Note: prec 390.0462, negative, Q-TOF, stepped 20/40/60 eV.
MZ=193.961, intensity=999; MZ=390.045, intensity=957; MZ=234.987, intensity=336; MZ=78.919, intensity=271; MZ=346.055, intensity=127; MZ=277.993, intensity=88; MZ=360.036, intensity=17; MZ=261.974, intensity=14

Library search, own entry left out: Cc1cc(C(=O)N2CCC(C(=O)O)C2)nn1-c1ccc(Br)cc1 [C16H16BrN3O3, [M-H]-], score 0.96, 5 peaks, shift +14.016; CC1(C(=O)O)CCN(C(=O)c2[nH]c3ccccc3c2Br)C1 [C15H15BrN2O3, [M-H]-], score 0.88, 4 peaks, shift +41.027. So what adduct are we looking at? [M-H]-. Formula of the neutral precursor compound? C17H18BrN3O3. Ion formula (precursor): C17H17BrN3O3-. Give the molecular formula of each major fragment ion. 346.055 C16H17BrN3O-; 277.993 C11H9BrN3O-; 234.987 C10H8BrN2-; 78.919 Br-. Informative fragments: 78.919 = bromide. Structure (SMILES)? Cc1cc(C(=O)N2CCC(C)(C(=O)O)C2)nn1-c1ccc(Br)cc1.
